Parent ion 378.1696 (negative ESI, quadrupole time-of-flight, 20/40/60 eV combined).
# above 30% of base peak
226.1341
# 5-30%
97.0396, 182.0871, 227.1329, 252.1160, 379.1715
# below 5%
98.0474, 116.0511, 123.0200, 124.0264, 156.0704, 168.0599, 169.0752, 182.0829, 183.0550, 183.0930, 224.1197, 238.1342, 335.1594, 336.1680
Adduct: [M-H]-
Formula: C19H21N7O2
Smiles: NC(=O)Cn1cc(C(=O)N2CCCCC2c2nc(-c3ccccc3)c[nH]2)nn1
